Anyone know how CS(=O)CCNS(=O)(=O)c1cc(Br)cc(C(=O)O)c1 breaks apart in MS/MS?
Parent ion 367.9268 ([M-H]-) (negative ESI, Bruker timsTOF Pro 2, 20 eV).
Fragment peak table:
strong (>30%): 259.938 308.913 323.936
medium (5-30%): 218.909 367.928
weak (<5%): 64.971 218.915
